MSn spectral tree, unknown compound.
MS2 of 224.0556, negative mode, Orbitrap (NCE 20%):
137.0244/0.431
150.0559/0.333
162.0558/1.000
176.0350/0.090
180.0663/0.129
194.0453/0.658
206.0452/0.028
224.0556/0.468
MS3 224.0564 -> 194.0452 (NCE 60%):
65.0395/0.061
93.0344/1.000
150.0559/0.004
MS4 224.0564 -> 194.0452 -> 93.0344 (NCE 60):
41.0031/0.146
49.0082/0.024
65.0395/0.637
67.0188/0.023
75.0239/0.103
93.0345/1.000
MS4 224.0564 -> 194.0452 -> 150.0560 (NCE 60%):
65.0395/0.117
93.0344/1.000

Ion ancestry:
C10H10NO5- -(CH2O)-> C9H8NO4- -(C3H3NO3)-> C6H5O-
C10H10NO5- -(CH2O)-> C9H8NO4- -(CO2)-> C8H8NO2-
Ion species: [M-H]-. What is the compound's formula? C10H11NO5. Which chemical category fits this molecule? Benzoic acids and derivatives. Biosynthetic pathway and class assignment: Amino acids and Peptides > Small peptides > Dipeptides. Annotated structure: O=C(NC(CO)C(=O)O)c1ccccc1O. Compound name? Madurastatin B2.
